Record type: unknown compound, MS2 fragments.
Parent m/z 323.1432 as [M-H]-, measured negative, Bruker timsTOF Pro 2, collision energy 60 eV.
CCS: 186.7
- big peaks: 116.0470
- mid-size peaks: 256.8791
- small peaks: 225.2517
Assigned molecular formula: C16H24N2O3S. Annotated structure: CCCCS(=O)(=O)NC1CCCN(C(=O)c2ccccc2)C1. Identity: N-(1-benzoylpiperidin-3-yl)butane-1-sulfonamide.
